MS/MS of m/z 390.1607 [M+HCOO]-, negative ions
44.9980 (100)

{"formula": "C17H23N5OS", "precursor_ion": "C18H24N5O3S-", "groups": "urea, piperazine, thiophene, pyrimidine", "smiles": "O=C(NC1CCCCC1)N1CCN(c2ncnc3sccc23)CC1", "instrument": "Orbitrap ID-X", "collision_energy": "20% (normalized)"}
